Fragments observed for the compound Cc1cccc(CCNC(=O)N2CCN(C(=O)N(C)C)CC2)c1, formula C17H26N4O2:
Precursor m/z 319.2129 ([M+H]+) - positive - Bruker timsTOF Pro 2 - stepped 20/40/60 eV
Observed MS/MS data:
Tall, >30%: 113.071 [C5H9N2O+] 158.129 [C7H16N3O+]
Medium, 5-30%: 72.044 [C3H6NO+]
Short, <5%: 85.077 [C4H9N2+] 119.086 [C9H11+]
